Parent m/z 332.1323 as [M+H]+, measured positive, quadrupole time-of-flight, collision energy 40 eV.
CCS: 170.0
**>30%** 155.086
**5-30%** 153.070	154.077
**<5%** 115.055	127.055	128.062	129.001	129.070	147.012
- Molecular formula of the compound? C18H21NO3S
- Molecular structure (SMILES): CN(CCc1cccc2ccccc12)C(=O)C1CCS(=O)(=O)C1
- Molecule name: N-methyl-N-[2-(naphthalen-1-yl)ethyl]-1,1-dioxo-1lambda6-thiolane-3-carboxamide
